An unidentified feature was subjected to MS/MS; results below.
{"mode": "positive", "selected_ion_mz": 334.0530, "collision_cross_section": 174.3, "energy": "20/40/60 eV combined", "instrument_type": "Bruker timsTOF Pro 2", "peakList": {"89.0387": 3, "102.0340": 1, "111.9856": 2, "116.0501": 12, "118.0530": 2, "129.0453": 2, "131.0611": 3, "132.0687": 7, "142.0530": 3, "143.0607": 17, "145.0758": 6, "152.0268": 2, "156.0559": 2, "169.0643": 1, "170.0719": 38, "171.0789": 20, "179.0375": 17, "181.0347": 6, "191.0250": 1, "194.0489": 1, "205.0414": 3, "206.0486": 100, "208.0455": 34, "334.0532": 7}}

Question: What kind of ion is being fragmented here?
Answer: [M+H]+
Question: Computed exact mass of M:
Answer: 333.0451
Question: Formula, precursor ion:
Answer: C14H13ClN5OS+
Question: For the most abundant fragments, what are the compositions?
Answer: 206.0486 C10H9ClN3+; 170.0719 C10H8N3+; 143.0607 C9H7N2+; 142.0530 C9H6N2+; 132.0687 C8H8N2+; 89.0387 C7H5+
Question: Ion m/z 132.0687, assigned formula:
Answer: C8H8N2+
Question: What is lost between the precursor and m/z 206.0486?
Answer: C4H4N2OS
Question: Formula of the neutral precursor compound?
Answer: C14H12ClN5OS
Question: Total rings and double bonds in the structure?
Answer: 11
Question: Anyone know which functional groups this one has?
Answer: amide, pyridine, pyrazole, thiazole, aryl chloride
Question: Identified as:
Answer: N-{[2-(4-chloro-1H-pyrazol-1-yl)-6-methylpyridin-3-yl]methyl}-1,3-thiazole-4-carboxamide
Question: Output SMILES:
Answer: Cc1ccc(CNC(=O)c2cscn2)c(-n2cc(Cl)cn2)n1
